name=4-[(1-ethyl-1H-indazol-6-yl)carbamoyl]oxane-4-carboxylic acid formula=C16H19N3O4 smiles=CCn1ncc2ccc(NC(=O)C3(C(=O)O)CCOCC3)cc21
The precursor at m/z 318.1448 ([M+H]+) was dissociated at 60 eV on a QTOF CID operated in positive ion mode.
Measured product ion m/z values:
large (>30%):
107.061, 133.064, 134.071 [C7H8N3+], 160.051 [C8H6N3O+], 162.103 [C9H12N3+]
medium (5-30%):
105.045, 132.056 [C7H6N3+], 196.086 [C12H10N3+]
CCS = 181.1
